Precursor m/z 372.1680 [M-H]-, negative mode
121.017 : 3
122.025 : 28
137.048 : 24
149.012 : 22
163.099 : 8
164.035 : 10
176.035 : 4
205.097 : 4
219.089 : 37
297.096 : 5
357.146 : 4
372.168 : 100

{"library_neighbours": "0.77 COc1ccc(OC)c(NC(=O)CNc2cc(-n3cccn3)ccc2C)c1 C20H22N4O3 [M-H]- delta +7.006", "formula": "C18H23N5O4", "precursor_ion": "C18H22N5O4-", "smiles": "COc1ccc(NC(=O)NC2CCN(c3cc(C)nn3C)C2=O)cc1OC", "instrument": "Bruker timsTOF Pro 2", "collision_energy": "stepped 20/40/60 eV", "ccs": "196.2"}
